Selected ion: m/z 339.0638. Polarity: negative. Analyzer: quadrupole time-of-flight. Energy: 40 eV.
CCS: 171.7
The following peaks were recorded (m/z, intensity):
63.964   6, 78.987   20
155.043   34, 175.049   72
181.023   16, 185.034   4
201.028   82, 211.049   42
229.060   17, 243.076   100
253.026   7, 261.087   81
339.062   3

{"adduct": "[M-H]-", "neutral_mass": "340.0705", "precursor_ion": "C12H14F3N2O4S-", "fragments": "261.087 C11H12F3N2O2-, 243.076 C11H10F3N2O-, 201.028 C8H4F3N2O-", "formula": "C12H15F3N2O4S", "rdbe": "5", "name": "N-[2-methanesulfonamido-5-(trifluoromethyl)phenyl]-2-methoxypropanamide", "smiles": "COC(C)C(=O)Nc1cc(C(F)(F)F)ccc1NS(C)(=O)=O"}
